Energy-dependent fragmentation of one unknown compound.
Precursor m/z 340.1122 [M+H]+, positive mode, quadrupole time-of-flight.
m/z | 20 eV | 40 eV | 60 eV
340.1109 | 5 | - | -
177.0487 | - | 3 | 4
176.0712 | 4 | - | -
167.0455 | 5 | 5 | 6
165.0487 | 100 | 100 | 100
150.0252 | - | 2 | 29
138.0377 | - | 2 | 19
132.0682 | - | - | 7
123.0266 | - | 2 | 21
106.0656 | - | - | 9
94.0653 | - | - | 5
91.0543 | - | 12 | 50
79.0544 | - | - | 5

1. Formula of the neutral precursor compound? C18H17N3O2S
2. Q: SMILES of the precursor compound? Cc1ccc2nc(NC(=O)CNC(=O)Cc3ccccc3)sc2c1
3. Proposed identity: N-{[(6-methyl-1,3-benzothiazol-2-yl)carbamoyl]methyl}-2-phenylacetamide
